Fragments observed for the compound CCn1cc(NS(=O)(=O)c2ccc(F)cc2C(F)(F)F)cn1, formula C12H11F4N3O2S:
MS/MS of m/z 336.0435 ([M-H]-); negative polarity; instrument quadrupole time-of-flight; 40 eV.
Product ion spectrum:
336.0471/5 243.0432/21 226.9801/20 212.0633/8 204.0385/5 185.0526/4 179.0125/4 173.0262/4
163.0180/100 159.0070/7 139.0004/3 63.9632/8
Ion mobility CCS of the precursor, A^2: 164.3
